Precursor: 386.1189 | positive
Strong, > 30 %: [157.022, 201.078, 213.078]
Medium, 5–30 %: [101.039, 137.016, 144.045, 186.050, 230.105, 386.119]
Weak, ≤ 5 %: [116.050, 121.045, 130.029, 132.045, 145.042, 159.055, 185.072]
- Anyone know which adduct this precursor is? [M+H]+
- Formula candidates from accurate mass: C14H25FNO6PS (-2.1 ppm), C19H17ClFN5O (+2.7 ppm), C13H24ClF4NO3S (+3.8 ppm), C20H20FN3S2 (+8.7 ppm), C10H18F3N9S2 (+9.8 ppm); 131 CHNOPSFCl formulas within 10 ppm
- Molecular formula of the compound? C19H17ClFN5O
- Write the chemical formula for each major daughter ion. 213.078 C11H9N4O+, 157.022 C8H7ClF+, 121.045 C8H6F+, 101.039 C8H5+
- Degrees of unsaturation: 13
- Suggested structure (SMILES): n1nc2n(C)c(=O)c3ccccc3n2c1CNC(C)c1c(F)cccc1Cl
- MS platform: Bruker timsTOF Pro 2
- Which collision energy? 20/40/60 eV combined
- CCS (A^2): 183.3
